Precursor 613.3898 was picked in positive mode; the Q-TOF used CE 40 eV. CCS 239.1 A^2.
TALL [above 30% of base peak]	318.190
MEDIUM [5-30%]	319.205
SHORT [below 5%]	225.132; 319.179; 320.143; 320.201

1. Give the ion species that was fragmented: [2M+Na]+
2. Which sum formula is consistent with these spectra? C14H25N5O2
3. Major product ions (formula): 318.190 C14H25N5NaO2+
4. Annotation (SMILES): CCn1ncc(CN2CCCC(O)(CC(=O)N(C)C)C2)n1
